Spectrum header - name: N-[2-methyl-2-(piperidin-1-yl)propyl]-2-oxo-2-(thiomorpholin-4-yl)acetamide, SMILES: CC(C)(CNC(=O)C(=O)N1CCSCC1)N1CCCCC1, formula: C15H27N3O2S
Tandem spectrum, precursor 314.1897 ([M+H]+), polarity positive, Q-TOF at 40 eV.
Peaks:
> 86.0974|32 (C5H12N+)
> 87.0272|8 (C4H7S+)
> 104.0539|11 (C4H10NS+)
> 130.0329|100 (C5H8NOS+)
> 229.1015|4 (C10H17N2O2S+)
